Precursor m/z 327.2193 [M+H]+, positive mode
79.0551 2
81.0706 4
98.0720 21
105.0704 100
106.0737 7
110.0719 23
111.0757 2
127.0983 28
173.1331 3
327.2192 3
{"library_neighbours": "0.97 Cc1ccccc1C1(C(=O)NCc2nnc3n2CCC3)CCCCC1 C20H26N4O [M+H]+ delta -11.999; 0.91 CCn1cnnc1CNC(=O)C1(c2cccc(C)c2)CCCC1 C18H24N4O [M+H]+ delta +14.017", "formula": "C19H26N4O", "smiles": "Cc1ccccc1C1(C(=O)NCc2nnc(C)n2C)CCCCC1", "instrument": "Bruker timsTOF Pro 2", "collision_energy": "40 eV"}
